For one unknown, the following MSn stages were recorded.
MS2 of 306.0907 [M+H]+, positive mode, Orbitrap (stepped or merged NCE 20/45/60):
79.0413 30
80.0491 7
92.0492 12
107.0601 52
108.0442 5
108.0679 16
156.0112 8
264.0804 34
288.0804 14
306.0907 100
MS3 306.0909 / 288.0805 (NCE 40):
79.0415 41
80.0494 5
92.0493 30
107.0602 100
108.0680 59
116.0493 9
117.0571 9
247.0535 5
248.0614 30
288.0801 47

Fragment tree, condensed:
C14H16N3O3S+, minus H2O gives C14H14N3O2S+
Formula	C14H15N3O3S
Smiles	c1cc(S(=O)(=O)NCc2cccnc2)ccc1NC(C)=O
Name	N-(4-{[(3-pyridinylmethyl)amino]sulfonyl}phenyl)acetamide
